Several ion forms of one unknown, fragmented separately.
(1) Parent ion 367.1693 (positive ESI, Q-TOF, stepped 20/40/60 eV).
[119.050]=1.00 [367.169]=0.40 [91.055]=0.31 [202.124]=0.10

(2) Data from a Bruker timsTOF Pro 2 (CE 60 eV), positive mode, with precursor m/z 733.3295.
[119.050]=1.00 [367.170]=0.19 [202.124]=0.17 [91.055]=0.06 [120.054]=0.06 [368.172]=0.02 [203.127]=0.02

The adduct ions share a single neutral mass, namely 366.1620 from 367.1693 as [M+H]+; 366.1611 from 733.3295 as [2M+H]+.
FORMULA	C18H26N2O4S
FRAGMENTS	from the [2M+H]+ precursor, 202.124 C13H16NO+, 119.050 C8H7O+, 91.055 C7H7+
SMILES	Cc1ccc(C(=O)N2CCC(NS(=O)(=O)CC3CCCO3)CC2)cc1
